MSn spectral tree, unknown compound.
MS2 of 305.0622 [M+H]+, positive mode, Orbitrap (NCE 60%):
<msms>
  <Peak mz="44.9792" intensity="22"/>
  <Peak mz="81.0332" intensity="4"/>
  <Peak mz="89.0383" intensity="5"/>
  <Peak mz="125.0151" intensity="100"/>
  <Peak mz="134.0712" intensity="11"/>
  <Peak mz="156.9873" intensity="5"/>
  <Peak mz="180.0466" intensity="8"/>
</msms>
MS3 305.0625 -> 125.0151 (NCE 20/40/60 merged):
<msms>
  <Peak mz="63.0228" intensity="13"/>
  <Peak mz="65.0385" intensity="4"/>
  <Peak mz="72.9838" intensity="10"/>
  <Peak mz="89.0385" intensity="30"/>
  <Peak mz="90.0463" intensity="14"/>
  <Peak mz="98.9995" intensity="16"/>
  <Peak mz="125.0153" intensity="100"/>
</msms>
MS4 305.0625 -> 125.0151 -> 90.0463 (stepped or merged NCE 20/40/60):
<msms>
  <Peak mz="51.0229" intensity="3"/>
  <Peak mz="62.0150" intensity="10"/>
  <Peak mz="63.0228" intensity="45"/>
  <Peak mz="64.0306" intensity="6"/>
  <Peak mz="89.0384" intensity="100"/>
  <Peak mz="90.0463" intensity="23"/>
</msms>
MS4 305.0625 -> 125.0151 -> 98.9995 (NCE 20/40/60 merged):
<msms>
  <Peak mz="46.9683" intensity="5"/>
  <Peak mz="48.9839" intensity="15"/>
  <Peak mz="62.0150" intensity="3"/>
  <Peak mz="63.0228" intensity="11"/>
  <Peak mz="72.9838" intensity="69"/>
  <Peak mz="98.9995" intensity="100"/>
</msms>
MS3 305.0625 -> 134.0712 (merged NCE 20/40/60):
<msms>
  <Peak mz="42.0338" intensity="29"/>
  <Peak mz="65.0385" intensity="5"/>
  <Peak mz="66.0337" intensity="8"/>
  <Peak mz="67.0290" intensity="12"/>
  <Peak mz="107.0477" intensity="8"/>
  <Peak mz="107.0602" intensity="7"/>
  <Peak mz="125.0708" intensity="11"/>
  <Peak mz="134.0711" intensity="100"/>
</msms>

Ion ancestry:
C14H14ClN4S+ -(C7H8N4S)-> C7H6Cl+ -(Cl)-> C7H6+
C14H14ClN4S+ -(C7H8N4S)-> C7H6Cl+ -(C2H2)-> C5H4Cl+
- Which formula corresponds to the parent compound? C14H13ClN4S
- Predicted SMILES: Cc1cc(C)n2c(SCc3ccccc3Cl)nnc2n1
